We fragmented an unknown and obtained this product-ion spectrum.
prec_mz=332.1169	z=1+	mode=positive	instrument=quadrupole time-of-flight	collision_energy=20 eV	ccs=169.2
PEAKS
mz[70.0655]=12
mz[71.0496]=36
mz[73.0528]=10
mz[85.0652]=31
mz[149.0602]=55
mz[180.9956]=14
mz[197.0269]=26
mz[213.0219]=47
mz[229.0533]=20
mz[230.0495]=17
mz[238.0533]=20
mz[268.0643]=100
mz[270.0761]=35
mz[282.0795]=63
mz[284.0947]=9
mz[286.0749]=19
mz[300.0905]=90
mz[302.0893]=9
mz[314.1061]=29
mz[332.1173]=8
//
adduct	[M+H]+
neutral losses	H2O (water) to 314.1061; CH4O (methanol) to 300.0905
formula	C14H21NO6S
name	methyl 3-[(4-hydroxy-1-methoxybutan-2-yl)sulfamoyl]-2-methylbenzoate
smiles	COCC(CCO)NS(=O)(=O)c1cccc(C(=O)OC)c1C
